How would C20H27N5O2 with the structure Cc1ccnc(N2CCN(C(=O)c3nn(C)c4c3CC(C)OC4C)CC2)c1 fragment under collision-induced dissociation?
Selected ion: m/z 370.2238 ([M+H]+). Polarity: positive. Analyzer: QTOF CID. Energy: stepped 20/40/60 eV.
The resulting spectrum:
148.088 3 C8H10N3+
149.072 64 C8H9N2O+
192.114 4 C10H14N3O+
193.098 90 C10H13N2O2+
236.141 8 C12H18N3O2+
370.225 100 C20H28N5O2+
Ion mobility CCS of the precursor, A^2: 190.1
